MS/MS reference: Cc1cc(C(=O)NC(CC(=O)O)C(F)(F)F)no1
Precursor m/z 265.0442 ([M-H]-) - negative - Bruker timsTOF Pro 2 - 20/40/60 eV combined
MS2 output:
STRONG (>30%) | 82.030 [C4H4NO-]
MEDIUM (5-30%) | 141.995 [C5HFNO3-], 162.001 [C5H2F2NO3-]
WEAK (<5%) | 118.011 [C4H2F2NO-], 182.007 [C5H3F3NO3-], 265.044 [C9H8F3N2O4-]
Collision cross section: 152.5
